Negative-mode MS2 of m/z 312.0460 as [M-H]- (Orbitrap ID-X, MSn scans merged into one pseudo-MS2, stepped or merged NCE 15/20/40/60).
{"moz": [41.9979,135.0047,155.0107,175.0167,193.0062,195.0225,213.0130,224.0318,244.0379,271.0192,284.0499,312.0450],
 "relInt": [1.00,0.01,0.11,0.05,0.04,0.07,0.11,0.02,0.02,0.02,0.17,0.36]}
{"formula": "C12H9F6NO2", "smiles": "CC1NC(=O)OC1c1cc(C(F)(F)F)cc(C(F)(F)F)c1"}
